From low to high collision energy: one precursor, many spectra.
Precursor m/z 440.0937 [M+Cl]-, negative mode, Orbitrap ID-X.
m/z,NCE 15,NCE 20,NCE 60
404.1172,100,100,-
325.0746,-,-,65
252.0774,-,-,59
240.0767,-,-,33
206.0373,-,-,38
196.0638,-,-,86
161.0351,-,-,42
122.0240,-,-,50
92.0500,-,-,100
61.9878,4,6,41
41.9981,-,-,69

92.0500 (C6H6N-) becomes the base peak at high energy, while 404.1172 (C23H19ClN3O2-) holds that role at low energy.
{"fragments": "404.1172 C23H19ClN3O2-, 325.0746 C18H14ClN2O2-, 252.0774 C14H10N3O2-, 240.0767 C13H10N3O2-, 206.0373 C11H9ClNO-, 161.0351 C8H5N2O2-, 92.0500 C6H6N-, 41.9981 CNO-", "formula": "C23H20ClN3O2", "smiles": "O=C(NCC1(c2ccc(Cl)cc2)CC1)c1ccc(NC(=O)c2ccncc2)cc1"}
